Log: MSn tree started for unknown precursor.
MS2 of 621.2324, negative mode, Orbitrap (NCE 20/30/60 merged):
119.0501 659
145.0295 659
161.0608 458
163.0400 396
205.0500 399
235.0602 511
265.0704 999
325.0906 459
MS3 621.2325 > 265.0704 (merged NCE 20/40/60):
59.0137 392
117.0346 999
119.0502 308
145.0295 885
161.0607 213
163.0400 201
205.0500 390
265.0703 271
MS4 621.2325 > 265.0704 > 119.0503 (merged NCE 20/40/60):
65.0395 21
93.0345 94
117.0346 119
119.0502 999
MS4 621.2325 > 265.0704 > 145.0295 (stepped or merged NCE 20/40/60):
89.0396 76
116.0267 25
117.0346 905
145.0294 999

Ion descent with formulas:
C34H37O11- -(C21H24O5)-> C13H13O6- -(C5H6O5)-> C8H7O-
C34H37O11- -(C21H24O5)-> C13H13O6- -(C4H8O4)-> C9H5O2-
Which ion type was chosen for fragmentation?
[M-H]-
Empirical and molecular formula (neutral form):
C34H38O11
Chemotaxonomic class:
Linear diarylheptanoids
Please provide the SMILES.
O=C(CCc1ccc(O)cc1)CC(CCc1ccc(O)cc1)OC1OC(COC(=O)C=Cc2ccc(O)cc2)C(O)C(O)C1O
